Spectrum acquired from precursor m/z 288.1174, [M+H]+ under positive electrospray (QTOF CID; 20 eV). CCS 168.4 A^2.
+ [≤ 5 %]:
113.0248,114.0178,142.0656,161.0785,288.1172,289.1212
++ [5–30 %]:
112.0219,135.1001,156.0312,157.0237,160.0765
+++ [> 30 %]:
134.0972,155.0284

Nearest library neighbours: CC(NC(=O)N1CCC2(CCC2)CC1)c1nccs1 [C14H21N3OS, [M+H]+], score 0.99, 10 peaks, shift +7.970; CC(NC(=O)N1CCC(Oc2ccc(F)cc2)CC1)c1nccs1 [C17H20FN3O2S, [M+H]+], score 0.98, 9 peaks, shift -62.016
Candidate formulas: C11H20ClF2NO3 (+0.5 ppm), C15H17N3OS (+3.1 ppm), C9H19F2N3O3S (-4.9 ppm), C9H20Cl2FN5 (+7.5 ppm), C16H18NO2P (+9.1 ppm); 30 CHNOPSFCl formulas within 10 ppm
What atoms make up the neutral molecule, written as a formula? C15H17N3OS
Main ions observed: 155.0284 C6H7N2OS+, 134.0972 C9H12N+, 112.0219 C5H6NS+
Sum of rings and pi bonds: 9
Give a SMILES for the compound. Cc1csc(CNC(=O)N2CCc3ccccc3C2)n1
Compound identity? N-[(4-methyl-1,3-thiazol-2-yl)methyl]-1,2,3,4-tetrahydroisoquinoline-2-carboxamide
